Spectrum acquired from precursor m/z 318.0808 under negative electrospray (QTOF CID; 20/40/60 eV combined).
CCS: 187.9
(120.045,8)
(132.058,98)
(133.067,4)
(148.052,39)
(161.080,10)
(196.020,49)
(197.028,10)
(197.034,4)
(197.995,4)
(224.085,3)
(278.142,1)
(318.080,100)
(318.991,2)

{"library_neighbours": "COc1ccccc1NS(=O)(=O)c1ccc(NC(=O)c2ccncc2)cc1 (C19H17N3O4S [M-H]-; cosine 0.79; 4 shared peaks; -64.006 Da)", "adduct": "[M-H]-", "formula": "C16H17NO4S", "fragments": "197.028 C9H9O3S-; 133.067 C9H9O-; 132.058 C9H8O-; 120.045 C7H6NO-", "groups": "phenol; aniline nitrogen; sulfonamide; benzene ring", "smiles": "CC1Cc2cc(S(=O)(=O)N(C)c3cccc(O)c3)ccc2O1"}
